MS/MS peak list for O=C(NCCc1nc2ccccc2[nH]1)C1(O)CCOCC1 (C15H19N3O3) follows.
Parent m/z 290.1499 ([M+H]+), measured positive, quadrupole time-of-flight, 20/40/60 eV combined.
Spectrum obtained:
Major (over 30%): [145.077 [C9H9N2+] / 290.150 [C15H20N3O3+]]
Moderate (5 to 30%): [92.050 [C6H6N+] / 133.076 [C8H9N2+] / 242.129 [C14H16N3O+] / 162.103 [C9H12N3+] / 174.103 [C10H12N3+]]
Minor (up to 5%): [272.139 [C15H18N3O2+] / 132.069 [C8H8N2+] / 172.088 [C10H10N3+]]
